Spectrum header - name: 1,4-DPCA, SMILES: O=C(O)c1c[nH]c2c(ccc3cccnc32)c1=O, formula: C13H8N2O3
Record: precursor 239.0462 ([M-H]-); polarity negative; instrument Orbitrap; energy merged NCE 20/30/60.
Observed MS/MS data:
65.9981:2 167.0610:7[C11H7N2-] 168.0451:3 195.0558:100[C12H7N2O-] 239.0453:54[C13H7N2O3-]
